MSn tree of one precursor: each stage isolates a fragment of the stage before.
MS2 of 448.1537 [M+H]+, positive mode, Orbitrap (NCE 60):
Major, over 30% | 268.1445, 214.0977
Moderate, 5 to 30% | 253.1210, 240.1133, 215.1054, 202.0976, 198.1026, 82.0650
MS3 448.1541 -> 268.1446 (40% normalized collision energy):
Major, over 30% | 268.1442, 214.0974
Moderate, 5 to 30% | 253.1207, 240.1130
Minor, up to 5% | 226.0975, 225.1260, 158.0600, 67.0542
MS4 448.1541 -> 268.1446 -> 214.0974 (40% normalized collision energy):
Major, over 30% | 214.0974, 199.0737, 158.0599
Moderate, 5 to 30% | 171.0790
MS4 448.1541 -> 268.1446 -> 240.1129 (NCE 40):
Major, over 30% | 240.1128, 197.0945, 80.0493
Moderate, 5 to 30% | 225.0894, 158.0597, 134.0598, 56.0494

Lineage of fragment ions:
C24H23ClN5O2+ -(C8H5ClN2O)-> C16H18N3O+ -(C4H6)-> C12H12N3O+
C24H23ClN5O2+ -(C8H5ClN2O)-> C16H18N3O+ -(C2H4)-> C14H14N3O+
Formula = C24H22ClN5O2
Smiles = COc1ccc(-c2cc(N3CCC(C(=O)Nc4cc(Cl)ccc4C#N)CC3)ncn2)cc1
